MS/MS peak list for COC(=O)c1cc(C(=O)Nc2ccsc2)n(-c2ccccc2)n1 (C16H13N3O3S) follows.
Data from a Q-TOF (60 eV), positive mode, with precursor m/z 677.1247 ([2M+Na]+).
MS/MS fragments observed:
#MZ|I (%)
78.0384|3
109.0429|3
172.0839|2
350.0573|100
Collision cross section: 256.8
